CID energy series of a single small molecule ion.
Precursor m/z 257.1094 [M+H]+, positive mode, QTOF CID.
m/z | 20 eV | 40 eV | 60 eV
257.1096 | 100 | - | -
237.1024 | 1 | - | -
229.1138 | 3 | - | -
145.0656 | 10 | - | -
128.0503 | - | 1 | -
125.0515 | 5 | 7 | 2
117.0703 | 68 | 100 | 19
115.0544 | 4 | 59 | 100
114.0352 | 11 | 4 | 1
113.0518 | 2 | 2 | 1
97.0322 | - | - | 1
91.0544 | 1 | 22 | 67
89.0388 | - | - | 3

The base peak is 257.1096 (C15H14FN2O+) when the collision energy is low and 115.0544 (C9H7+) when it is high.
- State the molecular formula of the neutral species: C15H13FN2O
- Can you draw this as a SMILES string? O=C(Nc1ccncc1F)C1(c2ccccc2)CC1
- What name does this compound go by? N-(3-fluoropyridin-4-yl)-1-phenylcyclopropane-1-carboxamide
